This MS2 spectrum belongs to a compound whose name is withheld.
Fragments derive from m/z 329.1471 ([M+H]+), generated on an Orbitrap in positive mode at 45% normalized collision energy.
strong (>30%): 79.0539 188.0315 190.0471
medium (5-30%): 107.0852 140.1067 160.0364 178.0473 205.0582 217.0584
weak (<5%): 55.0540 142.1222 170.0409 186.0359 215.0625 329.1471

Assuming [M+H]+, subtracting the adduct gives 329.1471 - 1.0073 = 328.1398 Da for the neutral.
Taking C16H19F3N2O2 from the 27 candidates at 5 ppm (-0.1 ppm error, RDBE 7).
Fragment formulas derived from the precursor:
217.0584 C9H8F3N2O+, loss of C7H12O
190.0471 C8H7F3NO+, loss of C8H13NO
188.0315 C8H5F3NO+, loss of C8H15NO
160.0364 C7H5F3N+, loss of C9H15NO2
79.0539 C6H7+, loss of C10H13F3N2O2
Note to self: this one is Cc1nc(C(F)(F)F)ccc1C(=O)N1CCC(O)C12CCCC2, C16H19F3N2O2.
